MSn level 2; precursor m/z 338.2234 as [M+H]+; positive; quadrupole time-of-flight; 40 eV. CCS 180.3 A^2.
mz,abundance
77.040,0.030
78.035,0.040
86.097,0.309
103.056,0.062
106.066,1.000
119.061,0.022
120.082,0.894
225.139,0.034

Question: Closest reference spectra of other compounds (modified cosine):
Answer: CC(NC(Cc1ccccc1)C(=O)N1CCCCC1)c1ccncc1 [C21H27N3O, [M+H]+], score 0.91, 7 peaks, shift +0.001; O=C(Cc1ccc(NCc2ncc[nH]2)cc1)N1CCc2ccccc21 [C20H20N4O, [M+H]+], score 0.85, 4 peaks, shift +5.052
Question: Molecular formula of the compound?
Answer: C21H27N3O
Question: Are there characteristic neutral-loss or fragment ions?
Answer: 120.082 = phenylalanine immonium; 77.040 = phenyl
Question: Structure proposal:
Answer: CC(NC(Cc1ccccc1)C(=O)N1CCCCC1)c1cccnc1
